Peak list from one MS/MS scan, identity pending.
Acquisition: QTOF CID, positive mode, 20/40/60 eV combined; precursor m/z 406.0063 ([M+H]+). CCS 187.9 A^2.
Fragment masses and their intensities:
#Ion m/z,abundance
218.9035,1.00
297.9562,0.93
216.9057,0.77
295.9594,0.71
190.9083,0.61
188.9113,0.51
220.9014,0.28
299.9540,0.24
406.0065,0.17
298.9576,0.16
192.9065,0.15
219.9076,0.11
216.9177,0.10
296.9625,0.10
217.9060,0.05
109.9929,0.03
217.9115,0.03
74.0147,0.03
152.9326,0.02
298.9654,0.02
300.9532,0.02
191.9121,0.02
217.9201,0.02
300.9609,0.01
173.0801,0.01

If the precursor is [M+H]+, then M = 406.0063 - 1.0073 = 404.9990 Da.
Elemental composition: C16H13BrClN5O, -0.4 ppm, RDBE 12.
Proposed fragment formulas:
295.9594 C11H8BrClN3+, loss of C5H6N2O
216.9057 C7H3BrClO+, loss of C9H11N5
188.9113 C6H3BrCl+, loss of C10H11N5O
109.9929 C6H3Cl+, loss of C10H11BrN5O
For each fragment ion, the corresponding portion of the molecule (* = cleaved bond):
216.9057 *C(=O)c1ccc(Br)c(Cl)c1
188.9113 *c1ccc(Br)c(Cl)c1
109.9929 *c1ccc(*)c(Cl)c1
Structure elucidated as Cc1ccc(-n2nc(C)cc2NC(=O)c2ccc(Br)c(Cl)c2)nn1; its formula is C16H13BrClN5O.
